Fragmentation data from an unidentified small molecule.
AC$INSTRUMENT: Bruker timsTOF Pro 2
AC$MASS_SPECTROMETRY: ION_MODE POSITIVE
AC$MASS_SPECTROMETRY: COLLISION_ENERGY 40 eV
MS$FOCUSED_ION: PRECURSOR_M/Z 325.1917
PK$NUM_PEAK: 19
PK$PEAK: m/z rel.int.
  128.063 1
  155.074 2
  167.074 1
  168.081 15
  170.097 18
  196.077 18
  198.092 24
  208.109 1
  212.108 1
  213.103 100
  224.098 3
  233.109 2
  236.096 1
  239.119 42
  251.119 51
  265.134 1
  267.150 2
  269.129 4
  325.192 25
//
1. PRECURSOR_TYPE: [M+H]+
2. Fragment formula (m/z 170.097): C12H12N+
3. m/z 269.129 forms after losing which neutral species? C4H8
4. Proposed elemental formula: C20H24N2O2
5. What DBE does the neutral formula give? 10
6. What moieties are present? amide; benzene ring; pyridine
7. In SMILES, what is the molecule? c1cc(C)ccc1-c1cncc(C(=O)NC2CCOC(C)(C)C2)c1
